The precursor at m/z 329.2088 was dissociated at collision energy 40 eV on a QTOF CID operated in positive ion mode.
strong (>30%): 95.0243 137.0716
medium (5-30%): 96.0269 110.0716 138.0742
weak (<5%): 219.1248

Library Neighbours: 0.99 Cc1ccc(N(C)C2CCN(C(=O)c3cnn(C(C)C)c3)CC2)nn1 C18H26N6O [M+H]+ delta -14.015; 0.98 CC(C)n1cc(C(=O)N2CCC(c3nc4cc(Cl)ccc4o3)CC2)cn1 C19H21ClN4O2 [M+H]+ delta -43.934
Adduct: [M+H]+
Formula: C17H24N6O
Fragments: 137.0716 C7H9N2O+; 110.0716 C5H8N3+; 95.0243 C4H3N2O+
Groups: amide; piperidine; pyrazole
Smiles: n1cccc(N(C)C2CCN(C(=O)c3cnn(C(C)C)c3)CC2)n1
